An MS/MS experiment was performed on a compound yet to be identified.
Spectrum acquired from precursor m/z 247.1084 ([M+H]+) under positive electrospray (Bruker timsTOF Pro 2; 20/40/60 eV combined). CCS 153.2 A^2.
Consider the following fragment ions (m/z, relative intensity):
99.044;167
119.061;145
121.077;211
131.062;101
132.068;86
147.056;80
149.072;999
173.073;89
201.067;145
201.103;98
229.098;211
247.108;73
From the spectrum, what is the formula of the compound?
C13H14N2O3
What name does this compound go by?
4-(oxolane-3-carbonyl)-1,2,3,4-tetrahydroquinoxalin-2-one
2D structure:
O=C1CN(C(=O)C2CCOC2)c2ccccc2N1
